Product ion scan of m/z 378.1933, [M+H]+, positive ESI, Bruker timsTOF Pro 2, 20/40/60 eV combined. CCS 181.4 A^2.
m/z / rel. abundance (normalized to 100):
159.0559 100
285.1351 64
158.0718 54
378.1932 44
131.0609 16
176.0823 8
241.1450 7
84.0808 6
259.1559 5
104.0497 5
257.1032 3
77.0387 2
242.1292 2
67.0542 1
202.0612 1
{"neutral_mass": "377.1852", "formula": "C21H23N5O2", "rdbe": "13", "groups": "amide; urea; benzene ring; pyridine; piperidine; imidazole", "smiles": "C1CC(NC(=O)c2cn3ccc(C)cc3n2)CCN1C(=O)Nc1ccccc1"}
